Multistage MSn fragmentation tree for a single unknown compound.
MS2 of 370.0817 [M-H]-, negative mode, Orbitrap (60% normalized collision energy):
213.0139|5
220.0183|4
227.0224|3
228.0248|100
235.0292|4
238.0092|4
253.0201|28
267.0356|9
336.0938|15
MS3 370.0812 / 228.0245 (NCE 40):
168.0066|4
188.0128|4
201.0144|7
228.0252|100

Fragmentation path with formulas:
C14H14F6N3S-, minus C6H10N2S gives C8H4F6N-
{"formula": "C14H15F6N3S", "smiles": "FC(F)(F)c1cc(NC(=S)NCC2CCCN2)cc(C(F)(F)F)c1"}
